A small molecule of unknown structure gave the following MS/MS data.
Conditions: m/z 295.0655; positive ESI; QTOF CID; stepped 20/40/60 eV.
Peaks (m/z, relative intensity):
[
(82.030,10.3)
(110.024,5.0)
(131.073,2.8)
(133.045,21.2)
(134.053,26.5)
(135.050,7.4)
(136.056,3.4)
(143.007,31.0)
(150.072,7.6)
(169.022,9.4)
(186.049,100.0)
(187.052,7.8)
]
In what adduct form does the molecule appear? [M+H]+
Determine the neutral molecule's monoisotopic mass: 294.0571
Looking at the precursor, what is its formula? C14H13ClFN2O2+
Assign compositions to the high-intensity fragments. 186.049 C9H10ClFN+, 169.022 C9H7ClF+, 143.007 C7H5ClF+, 134.053 C9H7F+, 133.045 C9H6F+
Composition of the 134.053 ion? C9H7F+
Q: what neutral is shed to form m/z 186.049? C5H3NO2
Suggest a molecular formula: C14H12ClFN2O2
Rings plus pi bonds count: 9
Groups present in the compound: amide; benzene ring; aryl fluoride; aryl chloride
Predicted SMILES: O=C(Cc1ccon1)NC1CC1c1c(F)cccc1Cl
